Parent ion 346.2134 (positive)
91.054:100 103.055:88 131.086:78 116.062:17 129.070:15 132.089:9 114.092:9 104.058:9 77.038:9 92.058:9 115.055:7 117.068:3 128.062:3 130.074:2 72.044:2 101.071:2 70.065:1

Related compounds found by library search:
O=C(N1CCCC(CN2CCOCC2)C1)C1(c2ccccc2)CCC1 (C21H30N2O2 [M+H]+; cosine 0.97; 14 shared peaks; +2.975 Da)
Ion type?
[M+H]+
Candidate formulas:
C11H29ClFN7O2 (+1.7 ppm), C19H27N3O3 (+2.6 ppm), C17H24FN7 (-4.6 ppm), C19H27F4N (-5.3 ppm), C14H25F2N7O (-7.9 ppm); 27 CHNOPSFCl formulas within 10 ppm
Identify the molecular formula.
C19H27N3O3
Diagnostic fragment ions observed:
77.038 = phenyl
Ring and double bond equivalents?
8
Structure, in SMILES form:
O=C(CNC(=O)C1(c2ccccc2)CCC1)NCCN1CCOCC1
Instrument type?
Bruker timsTOF Pro 2
Collision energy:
60 eV
Collision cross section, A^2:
177.9
